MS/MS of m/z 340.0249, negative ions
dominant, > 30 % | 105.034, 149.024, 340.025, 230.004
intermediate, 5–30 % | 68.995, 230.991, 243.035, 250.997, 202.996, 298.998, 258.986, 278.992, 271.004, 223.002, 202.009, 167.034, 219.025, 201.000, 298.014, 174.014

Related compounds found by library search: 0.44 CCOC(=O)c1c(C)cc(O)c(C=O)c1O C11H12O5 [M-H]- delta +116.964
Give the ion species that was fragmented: [M-H]-
Neutral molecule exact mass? 341.0333
Assigned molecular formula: C15H10F3NO3S
Peak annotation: 298.014 C13H7F3NO2S-; 243.035 C13H9NO2S-; 68.995 CF3-
Canonical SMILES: Cc1nc(-c2c(C(F)(F)F)oc3cc(O)cc(C)c3c2=O)cs1
Instrument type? Orbitrap ID-X
Which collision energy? NCE 60%
